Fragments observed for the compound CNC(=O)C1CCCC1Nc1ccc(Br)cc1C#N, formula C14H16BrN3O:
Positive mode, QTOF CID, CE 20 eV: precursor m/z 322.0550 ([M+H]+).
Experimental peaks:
Tall: 322.0548 [C14H17BrN3O+] 291.0129 [C13H12BrN2O+] 126.0919 [C7H12NO+]
Medium: 304.0441 [C14H15BrN3+] 263.0179 [C12H12BrN2+] 222.9506 196.9710 [C7H6BrN2+]
Short: 273.0028 [C13H10BrN2+] 248.9981 95.0495 [C6H7O+] 69.0699 [C5H9+]
CCS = 164.9
